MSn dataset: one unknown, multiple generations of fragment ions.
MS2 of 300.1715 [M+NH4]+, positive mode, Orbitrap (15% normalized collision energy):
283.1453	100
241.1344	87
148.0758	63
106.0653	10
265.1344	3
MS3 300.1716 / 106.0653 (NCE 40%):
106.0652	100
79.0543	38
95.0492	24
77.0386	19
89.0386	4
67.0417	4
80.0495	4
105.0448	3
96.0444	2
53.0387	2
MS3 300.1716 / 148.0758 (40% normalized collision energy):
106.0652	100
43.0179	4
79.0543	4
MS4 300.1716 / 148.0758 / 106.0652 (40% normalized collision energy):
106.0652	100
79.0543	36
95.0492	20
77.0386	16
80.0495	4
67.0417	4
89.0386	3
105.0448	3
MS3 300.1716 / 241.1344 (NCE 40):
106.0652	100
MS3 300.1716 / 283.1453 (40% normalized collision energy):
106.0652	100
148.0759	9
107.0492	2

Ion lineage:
C17H22N3O2+, minus C10H14N2O2 gives C7H8N+
C17H22N3O2+, minus C8H12N2O gives C9H10NO+, minus C2H2O gives C7H8N+
C17H22N3O2+, minus C2H5NO gives C15H17N2O+
C17H22N3O2+, minus H3N gives C17H19N2O2+
Formula: C17H18N2O2
Smiles: c1(Cc2ccc(NC(C)=O)cc2)ccc(NC(C)=O)cc1
Name: 4',4''-Methylenebis(acetanilide)
